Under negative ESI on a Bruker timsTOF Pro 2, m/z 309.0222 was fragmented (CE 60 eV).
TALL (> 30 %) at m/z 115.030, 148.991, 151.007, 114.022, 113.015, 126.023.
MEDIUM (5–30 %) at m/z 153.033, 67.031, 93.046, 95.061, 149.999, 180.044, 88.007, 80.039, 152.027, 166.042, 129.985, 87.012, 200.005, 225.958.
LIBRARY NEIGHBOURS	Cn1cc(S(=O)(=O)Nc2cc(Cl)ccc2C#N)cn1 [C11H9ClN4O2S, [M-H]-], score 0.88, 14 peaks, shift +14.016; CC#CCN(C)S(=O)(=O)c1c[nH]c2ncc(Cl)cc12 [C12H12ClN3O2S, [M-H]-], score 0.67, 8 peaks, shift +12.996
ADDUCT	[M-H]-
CANDIDATE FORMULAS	C12H11ClN4O2S (+1.1 ppm), C8H14Cl2F2N2O4 (-1.3 ppm), C10H10N6O2S2 (-3.8 ppm), C16H8FN2O2P (-4.1 ppm), C13H3F5N4 (+5.4 ppm); 91 CHNOPSFCl formulas within 10 ppm
FORMULA	C12H11ClN4O2S
FRAGMENTS	149.999 C7H3ClN2-; 115.030 C7H3N2-; 114.022 C7H2N2-; 113.015 C7HN2-; 95.061 C5H7N2-; 93.046 C5H5N2-; 87.012 C6HN-; 67.031 C3H3N2-
SMILES	CCn1cc(S(=O)(=O)Nc2cc(Cl)ccc2C#N)cn1
